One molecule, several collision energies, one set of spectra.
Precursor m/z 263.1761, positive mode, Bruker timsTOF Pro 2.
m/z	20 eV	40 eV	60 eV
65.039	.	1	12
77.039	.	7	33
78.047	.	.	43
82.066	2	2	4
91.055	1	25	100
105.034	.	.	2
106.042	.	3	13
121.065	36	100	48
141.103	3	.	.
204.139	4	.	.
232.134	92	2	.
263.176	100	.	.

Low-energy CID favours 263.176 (C15H23N2O2+), whereas high-energy CID favours 91.055 (C7H7+).
Name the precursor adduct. [M+H]+
For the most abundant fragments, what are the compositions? 232.134 C14H18NO2+; 121.065 C8H9O+; 106.042 C7H6O+; 91.055 C7H7+; 78.047 C6H6+; 77.039 C6H5+; 65.039 C5H5+
Molecular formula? C15H22N2O2
Canonical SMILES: CNC(=O)C1CCN(Cc2cccc(OC)c2)CC1
